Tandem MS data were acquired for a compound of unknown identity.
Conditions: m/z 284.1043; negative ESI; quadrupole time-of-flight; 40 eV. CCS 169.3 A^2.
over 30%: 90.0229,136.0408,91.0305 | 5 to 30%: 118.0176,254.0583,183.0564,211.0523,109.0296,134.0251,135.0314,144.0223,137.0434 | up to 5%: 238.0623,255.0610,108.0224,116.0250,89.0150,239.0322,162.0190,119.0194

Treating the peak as [M-H]- leaves a neutral of 284.1043 + 1.0073 = 285.1116 Da.
Only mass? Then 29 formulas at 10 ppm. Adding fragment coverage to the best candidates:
C15H15N3O3 +0.8 ppm, 95%
C8H15N9OS -1.6 ppm, 89%
C10H16ClN7O +3.8 ppm, 93%
C9H16N7O2P +4.4 ppm, 97%
C8H12FN9O2 +6.2 ppm, 97%
Tie-break: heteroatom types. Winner C15H15N3O3 (+0.8 ppm, RDBE 10); runner-up C9H16N7O2P needs more element kinds.
Reading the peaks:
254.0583 C13H8N3O3-, loss of C2H6
238.0623 C13H8N3O2-, loss of C2H6O
118.0176 C6H2N2O-, loss of C9H12NO2
116.0250 C6H2N3-, loss of C9H12O3
91.0305 C5H3N2-, loss of C10H11NO3
90.0229 C5H2N2-, loss of C10H12NO3
The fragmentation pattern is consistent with c1c(OC)ccc(OC)c1CNC(=O)c1cc(C#N)c[nH]1, formula C15H15N3O3.
